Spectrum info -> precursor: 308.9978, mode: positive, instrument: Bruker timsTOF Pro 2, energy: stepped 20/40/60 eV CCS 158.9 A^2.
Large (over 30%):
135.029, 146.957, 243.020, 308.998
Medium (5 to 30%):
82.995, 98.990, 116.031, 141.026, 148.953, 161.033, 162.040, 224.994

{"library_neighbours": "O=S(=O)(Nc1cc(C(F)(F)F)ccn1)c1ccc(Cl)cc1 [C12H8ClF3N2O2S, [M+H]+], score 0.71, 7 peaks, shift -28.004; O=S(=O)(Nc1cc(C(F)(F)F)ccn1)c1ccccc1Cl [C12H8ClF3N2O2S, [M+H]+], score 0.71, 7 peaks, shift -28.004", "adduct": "[M+H]+", "candidate_formulas": "C18H3F3S (-0.8 ppm), C10H7F3N2O2S2 (+1.4 ppm), C8H14Cl2O6S (+5.5 ppm), C11H6FN4O2PS (-9.1 ppm); 80 CHNOPSFCl formulas within 10 ppm", "formula": "C10H7F3N2O2S2", "rdbe": "7", "smiles": "O=S(=O)(Nc1cc(C(F)(F)F)ccn1)c1cccs1", "name": "N-[4-(trifluoromethyl)pyridin-2-yl]thiophene-2-sulfonamide"}
